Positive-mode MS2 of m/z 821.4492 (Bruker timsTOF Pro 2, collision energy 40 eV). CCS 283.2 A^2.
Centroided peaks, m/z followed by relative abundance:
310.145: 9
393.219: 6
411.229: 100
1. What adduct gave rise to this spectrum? [2M+H]+
2. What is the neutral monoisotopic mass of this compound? 410.2206
3. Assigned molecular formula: C24H30N2O4
4. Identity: N-[3-(3-hydroxypiperidine-1-carbonyl)phenyl]-2-[5-methyl-2-(propan-2-yl)phenoxy]acetamide
5. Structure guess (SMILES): Cc1ccc(C(C)C)c(OCC(=O)Nc2cccc(C(=O)N3CCCC(O)C3)c2)c1
